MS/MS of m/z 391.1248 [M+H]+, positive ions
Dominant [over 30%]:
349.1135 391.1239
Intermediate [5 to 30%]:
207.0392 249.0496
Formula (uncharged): C18H19FN4O3S. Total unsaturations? 11. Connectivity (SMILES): CC(=O)N(c1nc(Cn2c(C(C)(C)C)noc2=O)cs1)c1ccccc1F. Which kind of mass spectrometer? Bruker timsTOF Pro 2. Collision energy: 20 eV. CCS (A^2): 184.4.
